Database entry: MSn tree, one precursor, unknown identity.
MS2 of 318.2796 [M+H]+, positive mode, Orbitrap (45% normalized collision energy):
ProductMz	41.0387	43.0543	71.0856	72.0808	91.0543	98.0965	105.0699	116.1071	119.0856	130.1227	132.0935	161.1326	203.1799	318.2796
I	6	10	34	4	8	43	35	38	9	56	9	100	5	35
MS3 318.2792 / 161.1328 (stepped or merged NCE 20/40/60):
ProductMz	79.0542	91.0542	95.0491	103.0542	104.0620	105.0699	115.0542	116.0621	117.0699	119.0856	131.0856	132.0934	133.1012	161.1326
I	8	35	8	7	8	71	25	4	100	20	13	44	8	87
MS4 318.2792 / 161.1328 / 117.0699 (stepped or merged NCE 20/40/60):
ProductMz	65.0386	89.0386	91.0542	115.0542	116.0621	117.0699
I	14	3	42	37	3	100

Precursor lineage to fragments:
C21H36NO+, minus C9H19NO gives C12H17+, minus C3H8 gives C9H9+
Empirical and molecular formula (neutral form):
C21H35NO
Superclass/class:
Benzenoids > Benzene and substituted derivatives > Phenylpropanes
Which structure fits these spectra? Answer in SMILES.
CCC(C)(C)c1ccc(CC(C)CN2CC(C)OC(C)C2)cc1
Give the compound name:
Amorolfine
